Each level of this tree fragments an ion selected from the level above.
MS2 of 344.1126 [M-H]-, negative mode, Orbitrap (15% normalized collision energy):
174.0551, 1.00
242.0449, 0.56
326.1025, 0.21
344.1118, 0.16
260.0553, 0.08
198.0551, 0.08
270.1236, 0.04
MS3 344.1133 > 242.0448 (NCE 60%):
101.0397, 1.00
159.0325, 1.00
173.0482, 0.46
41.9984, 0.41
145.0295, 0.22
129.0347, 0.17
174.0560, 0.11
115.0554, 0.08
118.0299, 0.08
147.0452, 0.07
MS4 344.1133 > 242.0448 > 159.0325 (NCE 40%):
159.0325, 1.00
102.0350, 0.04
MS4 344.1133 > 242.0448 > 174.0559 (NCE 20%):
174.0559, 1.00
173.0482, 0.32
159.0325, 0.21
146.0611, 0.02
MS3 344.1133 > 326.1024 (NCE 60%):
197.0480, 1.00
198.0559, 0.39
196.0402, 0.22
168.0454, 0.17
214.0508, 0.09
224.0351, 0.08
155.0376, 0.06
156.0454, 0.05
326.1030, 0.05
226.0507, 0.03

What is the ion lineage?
C18H18NO6- -(C5H10O2)-> C13H8NO4- -(C4H3O2)-> C9H5NO2-
C18H18NO6- -(C5H10O2)-> C13H8NO4- -(C3O2)-> C10H8NO2-
C18H18NO6- -(H2O)-> C18H16NO5-
Question: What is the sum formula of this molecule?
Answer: C18H19NO6
Question: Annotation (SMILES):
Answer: CC1=C(C(=O)OCC2CCCO2)C2(O)C(=O)c3ccccc3C2(O)N1
